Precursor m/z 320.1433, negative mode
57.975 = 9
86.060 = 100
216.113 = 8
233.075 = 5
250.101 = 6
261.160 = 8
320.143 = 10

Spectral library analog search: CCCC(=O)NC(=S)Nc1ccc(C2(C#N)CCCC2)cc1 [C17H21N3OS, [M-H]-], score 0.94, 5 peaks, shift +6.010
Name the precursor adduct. [M-H]-
neutral_monoisotopic_mass: 321.1511
So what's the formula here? C16H23N3O2S
Which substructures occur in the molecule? amide, tertiary amine, aniline nitrogen, benzene ring, morpholine
Predicted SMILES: CCCC(=O)NC(=S)Nc1ccc(CN2CCOCC2)cc1
Record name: N-{[4-(morpholin-4-ylmethyl)phenyl]carbamothioyl}butanamide
Instrument: Orbitrap ID-X
Collision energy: NCE 20%
